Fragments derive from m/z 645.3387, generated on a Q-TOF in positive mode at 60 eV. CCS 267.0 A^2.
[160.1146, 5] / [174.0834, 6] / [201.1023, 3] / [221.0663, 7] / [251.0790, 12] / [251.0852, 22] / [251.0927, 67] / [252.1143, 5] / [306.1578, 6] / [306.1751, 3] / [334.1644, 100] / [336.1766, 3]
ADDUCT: [2M+Na]+
NEUTRAL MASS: 311.1746
FORMULA: C17H21N5O
SMILES: Cc1ccc2c(c1)CCN2C(=O)c1cn(CC2CCCN2)nn1
